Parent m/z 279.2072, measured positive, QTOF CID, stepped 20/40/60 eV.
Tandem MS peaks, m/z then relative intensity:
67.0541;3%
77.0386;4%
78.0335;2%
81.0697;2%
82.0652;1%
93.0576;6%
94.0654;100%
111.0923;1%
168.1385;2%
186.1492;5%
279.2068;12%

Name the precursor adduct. [M+H]+. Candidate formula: C16H26N2O2. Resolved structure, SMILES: O=C(NCCc1ccc[nH]1)C(O)C1CCCCCCC1. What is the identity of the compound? 2-cyclooctyl-2-hydroxy-N-[2-(1H-pyrrol-2-yl)ethyl]acetamide.
